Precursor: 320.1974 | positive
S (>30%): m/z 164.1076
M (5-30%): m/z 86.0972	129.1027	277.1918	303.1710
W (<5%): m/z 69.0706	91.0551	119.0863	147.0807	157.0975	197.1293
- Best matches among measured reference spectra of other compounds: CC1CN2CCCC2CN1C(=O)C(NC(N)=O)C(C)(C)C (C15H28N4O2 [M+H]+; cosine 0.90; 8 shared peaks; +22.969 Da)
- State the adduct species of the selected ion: [M+H]+
- Which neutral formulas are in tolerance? C17H25N3O3 (+1.7 ppm), C15H27F2N3S (+2.3 ppm), C12H26ClN7O (+4.3 ppm), C11H26N7O2P (+4.9 ppm); 16 CHNOPSFCl formulas within 10 ppm
- Anyone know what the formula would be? C17H25N3O3
- Assign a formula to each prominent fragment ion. 303.1710 C17H23N2O3+, 277.1918 C16H25N2O2+, 197.1293 C10H17N2O2+, 164.1076 C10H14NO+, 157.0975 C7H13N2O2+, 147.0807 C10H11O+, 129.1027 C6H13N2O+, 86.0972 C5H12N+
- Inferred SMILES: CCC(C)C(NC(N)=O)C(=O)N1Cc2ccccc2OCC1C
- Which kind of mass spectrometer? Bruker timsTOF Pro 2
- Which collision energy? stepped 20/40/60 eV
- CCS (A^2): 172.7
